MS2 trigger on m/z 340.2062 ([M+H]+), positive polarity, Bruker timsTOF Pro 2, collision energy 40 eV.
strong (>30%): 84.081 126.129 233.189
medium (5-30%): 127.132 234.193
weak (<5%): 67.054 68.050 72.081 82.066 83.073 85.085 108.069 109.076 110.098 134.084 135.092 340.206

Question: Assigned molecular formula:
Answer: C17H29N3O2S
Question: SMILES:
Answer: c1(NC2CCN(C(C)C)CC2)cccc(NS(=O)(=O)CCC)c1
Question: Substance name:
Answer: N-(3-{[1-(propan-2-yl)piperidin-4-yl]amino}phenyl)propane-1-sulfonamide
